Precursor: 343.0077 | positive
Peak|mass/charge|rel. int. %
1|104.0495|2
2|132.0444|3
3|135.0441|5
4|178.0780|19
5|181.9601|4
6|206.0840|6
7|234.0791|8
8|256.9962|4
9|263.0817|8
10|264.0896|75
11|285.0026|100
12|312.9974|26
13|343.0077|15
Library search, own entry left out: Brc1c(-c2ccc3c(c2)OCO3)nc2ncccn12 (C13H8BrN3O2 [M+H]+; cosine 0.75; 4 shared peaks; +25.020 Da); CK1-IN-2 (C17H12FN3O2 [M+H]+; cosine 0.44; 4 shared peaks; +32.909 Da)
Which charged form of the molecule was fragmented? [M+H]+
What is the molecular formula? C16H11BrN2O2
Which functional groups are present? benzene ring; pyrazole; aryl bromide
Predicted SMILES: c12ccc(-c3cc(-c4cccc(Br)c4)n[nH]3)cc1OCO2
Which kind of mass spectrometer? Orbitrap ID-X
CE: NCE 45
